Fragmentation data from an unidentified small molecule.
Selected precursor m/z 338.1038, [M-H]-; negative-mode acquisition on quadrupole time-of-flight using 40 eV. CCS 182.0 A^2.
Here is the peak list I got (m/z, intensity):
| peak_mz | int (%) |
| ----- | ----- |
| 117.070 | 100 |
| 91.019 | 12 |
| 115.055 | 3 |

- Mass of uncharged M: 339.1107
- State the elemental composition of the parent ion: C19H16NO5-
- Give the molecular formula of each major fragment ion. 117.070 C9H9-, 91.019 C6H3O-
- Annotate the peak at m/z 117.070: C9H9-
- Neutral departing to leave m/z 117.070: C10H7NO5
- What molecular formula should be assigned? C19H17NO5
- Degrees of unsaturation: 12
- Identify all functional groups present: carboxylic acid, amide, benzene ring, pyrrolidine
- Suggested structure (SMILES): O=C(O)C1CN(C(=O)c2cccc3c2OCO3)CC1c1ccccc1
